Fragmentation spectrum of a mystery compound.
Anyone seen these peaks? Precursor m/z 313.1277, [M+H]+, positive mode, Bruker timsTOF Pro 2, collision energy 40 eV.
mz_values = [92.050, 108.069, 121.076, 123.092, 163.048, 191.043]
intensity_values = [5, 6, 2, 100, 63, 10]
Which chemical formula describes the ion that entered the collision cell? C14H16F3N4O+
Annotate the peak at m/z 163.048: C6H6F3N2+
Q: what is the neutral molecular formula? C14H15F3N4O
Contained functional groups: amide, pyridine, pyrazole, trifluoromethyl
Top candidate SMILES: n1c(C)cccc1N(C)C(=O)Cc1ccn(CC(F)(F)F)n1
Best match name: N-methyl-N-(6-methylpyridin-2-yl)-2-[1-(2,2,2-trifluoroethyl)-1H-pyrazol-3-yl]acetamide
